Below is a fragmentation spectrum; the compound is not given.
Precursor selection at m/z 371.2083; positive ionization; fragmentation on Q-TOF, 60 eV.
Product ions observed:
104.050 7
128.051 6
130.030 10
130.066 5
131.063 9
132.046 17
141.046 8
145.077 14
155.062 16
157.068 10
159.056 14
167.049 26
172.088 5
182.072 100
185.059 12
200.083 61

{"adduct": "[M+H]+", "formula": "C20H26N4O3", "smiles": "c1(-c2nn(C)cc2NC(=O)N2CCOC3(CCOCC3)CC2)ccccc1"}
